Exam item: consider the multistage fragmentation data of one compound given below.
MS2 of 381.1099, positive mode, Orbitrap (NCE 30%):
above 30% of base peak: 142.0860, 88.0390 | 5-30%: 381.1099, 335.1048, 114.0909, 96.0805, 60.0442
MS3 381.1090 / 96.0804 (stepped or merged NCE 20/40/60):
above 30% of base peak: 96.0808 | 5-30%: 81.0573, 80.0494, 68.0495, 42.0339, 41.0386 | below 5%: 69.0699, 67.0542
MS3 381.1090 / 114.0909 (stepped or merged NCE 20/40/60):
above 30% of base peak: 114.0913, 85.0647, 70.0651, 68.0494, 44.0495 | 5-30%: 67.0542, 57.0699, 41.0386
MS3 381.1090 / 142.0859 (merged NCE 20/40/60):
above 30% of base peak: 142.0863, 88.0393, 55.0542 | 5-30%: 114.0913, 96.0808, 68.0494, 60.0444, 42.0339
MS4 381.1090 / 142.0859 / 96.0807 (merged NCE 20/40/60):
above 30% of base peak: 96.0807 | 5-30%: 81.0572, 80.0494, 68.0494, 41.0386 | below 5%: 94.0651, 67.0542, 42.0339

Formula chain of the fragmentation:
C15H20F3N2O4S+, minus C9H10F3NO4S gives C6H10N+
C15H20F3N2O4S+, minus C9H8F3NO3S gives C6H12NO+
C15H20F3N2O4S+, minus C8H8F3NO2S gives C7H12NO2+, minus CH2O2 gives C6H10N+
{"adduct": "[M+H]+", "formula": "C15H19F3N2O4S", "smiles": "FC(F)(F)c1ccc(S(=O)(=O)NC2CCN(CC(=O)O)CC2)c(C)c1"}
